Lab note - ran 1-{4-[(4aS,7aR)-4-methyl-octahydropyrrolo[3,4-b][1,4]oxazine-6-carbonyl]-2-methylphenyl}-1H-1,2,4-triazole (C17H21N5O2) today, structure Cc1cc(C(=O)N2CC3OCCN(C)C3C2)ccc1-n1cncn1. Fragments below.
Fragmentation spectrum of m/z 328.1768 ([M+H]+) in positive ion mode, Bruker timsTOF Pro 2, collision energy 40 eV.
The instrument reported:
104.0497, 9 [C7H6N+] / 131.0609, 7 [C8H7N2+] / 132.0446, 7 [C8H6NO+] / 158.0713, 6 [C9H8N3+] / 159.0556, 16 / 186.0668, 100 [C10H8N3O+]
